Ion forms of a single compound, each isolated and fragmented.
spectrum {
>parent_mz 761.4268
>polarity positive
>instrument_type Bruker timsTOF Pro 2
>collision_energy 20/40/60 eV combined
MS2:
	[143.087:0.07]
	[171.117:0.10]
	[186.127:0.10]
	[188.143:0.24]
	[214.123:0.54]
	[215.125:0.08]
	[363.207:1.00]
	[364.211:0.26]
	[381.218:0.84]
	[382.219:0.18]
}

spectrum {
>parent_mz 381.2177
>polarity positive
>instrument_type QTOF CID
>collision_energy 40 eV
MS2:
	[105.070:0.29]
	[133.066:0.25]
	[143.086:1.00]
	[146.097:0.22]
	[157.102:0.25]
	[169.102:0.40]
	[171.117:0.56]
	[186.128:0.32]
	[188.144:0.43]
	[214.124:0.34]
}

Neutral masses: 380.2098 from 761.4268 as [2M+H]+; 380.2104 from 381.2177 as [M+H]+.
Formula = C23H28N2O3
Fragments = from the [M+H]+ precursor, 214.124 C14H16NO+, 188.144 C13H18N+, 171.117 C13H15+, 169.102 C13H13+, 143.086 C11H11+
Smiles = c1(CC2(O)CCN(C(=O)NCC3COc4ccccc43)CC2)cccc(C)c1
Name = N-[(2,3-dihydro-1-benzofuran-3-yl)methyl]-4-hydroxy-4-[(3-methylphenyl)methyl]piperidine-1-carboxamide
